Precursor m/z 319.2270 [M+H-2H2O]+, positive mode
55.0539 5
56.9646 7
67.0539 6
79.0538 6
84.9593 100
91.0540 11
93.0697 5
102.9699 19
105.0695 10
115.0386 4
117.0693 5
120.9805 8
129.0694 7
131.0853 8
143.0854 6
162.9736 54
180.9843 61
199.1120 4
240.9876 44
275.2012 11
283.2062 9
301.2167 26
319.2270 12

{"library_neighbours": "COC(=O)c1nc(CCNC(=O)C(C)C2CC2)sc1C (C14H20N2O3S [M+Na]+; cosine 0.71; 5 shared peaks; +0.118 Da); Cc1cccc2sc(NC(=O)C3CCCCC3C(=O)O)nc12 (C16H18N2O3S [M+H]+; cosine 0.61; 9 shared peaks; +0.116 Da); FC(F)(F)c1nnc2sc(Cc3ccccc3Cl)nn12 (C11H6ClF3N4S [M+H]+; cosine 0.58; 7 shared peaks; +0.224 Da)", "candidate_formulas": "C20H34O5 (+0.6 ppm), C14H27FN10 (+1.2 ppm), C21H38S2 (-1.8 ppm), C14H35N4O4P (+3.6 ppm); 14 CHNOPSFCl formulas within 5 ppm", "formula": "C20H34O5", "fragments": "301.2167 C20H29O2+, 283.2062 C20H27O+, 275.2012 C18H27O2+, 131.0853 C10H11+, 129.0694 C10H9+, 105.0695 C8H9+, 91.0540 C7H7+, 79.0538 C6H7+", "rdbe": "4", "groups": "carboxylic acid; alcohol", "smiles": "C(C=CCCCC(=O)O)C1C(O)CC(O)C1C=CC(O)CCCCC", "name": "(Z)-7-[(1R,3R,5S)-3,5-dihydroxy-2-[(E,3S)-3-hydroxyoct-1-enyl]cyclopentyl]hept-5-enoic acid", "instrument": "Orbitrap ID-X", "collision_energy": "stepped or merged NCE 15/20/60"}
